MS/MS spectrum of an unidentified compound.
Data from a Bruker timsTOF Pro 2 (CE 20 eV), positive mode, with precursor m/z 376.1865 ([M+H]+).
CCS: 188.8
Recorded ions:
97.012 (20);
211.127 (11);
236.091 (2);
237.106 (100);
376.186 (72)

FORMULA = C20H26FN3OS
NAME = 3-[2-(2-fluorophenyl)ethyl]-1-({1-[(thiophen-2-yl)methyl]piperidin-3-yl}methyl)urea
SMILES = O=C(NCCc1ccccc1F)NCC1CCCN(Cc2cccs2)C1
